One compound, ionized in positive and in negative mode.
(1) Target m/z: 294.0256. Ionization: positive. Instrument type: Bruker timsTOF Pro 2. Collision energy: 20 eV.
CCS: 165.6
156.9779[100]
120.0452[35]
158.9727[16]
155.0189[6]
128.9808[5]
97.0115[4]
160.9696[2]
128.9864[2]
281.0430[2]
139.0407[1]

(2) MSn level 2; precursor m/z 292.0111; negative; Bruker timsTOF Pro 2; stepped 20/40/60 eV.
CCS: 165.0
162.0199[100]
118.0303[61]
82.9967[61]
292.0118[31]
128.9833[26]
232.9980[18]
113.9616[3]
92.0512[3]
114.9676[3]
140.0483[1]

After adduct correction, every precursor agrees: 293.0183 from 294.0256 as [M+H]+, 293.0184 from 292.0111 as [M-H]-.
What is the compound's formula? C13H11NO3S2. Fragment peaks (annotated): from the [M-H]- precursor, 232.9980 C11H7NOS2-, 162.0199 C8H4NO3-, 128.9833 C5H5S2-, 118.0303 C7H4NO-, 82.9967 C4H3S-. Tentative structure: CSc1ccsc1C(=O)Nc1ccc(C(=O)O)cc1. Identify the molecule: 4-[3-(methylsulfanyl)thiophene-2-amido]benzoic acid.
